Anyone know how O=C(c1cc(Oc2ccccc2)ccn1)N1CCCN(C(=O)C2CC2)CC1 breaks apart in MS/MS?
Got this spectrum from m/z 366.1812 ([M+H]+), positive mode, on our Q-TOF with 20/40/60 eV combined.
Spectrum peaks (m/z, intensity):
strong (>30%): 170.0604 [C11H8NO+] 298.1557 [C17H20N3O2+] 366.1821 [C21H24N3O3+]
medium (5-30%): 115.0544 198.0564 [C12H8NO2+] 227.0820 [C13H11N2O2+] 241.0978 [C14H13N2O2+] 255.1134 [C15H15N2O2+]
